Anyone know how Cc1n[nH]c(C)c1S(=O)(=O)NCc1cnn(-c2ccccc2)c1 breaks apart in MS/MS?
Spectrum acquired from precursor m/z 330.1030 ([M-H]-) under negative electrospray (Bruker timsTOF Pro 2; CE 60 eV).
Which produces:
mass <- c(63.9624, 64.9707, 77.9664, 94.0537, 95.0620, 110.0499)
relInt <- c(2, 2, 5, 18, 100, 3)
ion <- c("O2S-", "HO2S-", "NO2S-", "C5H6N2-", "C5H7N2-", NA)
Collision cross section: 171.6
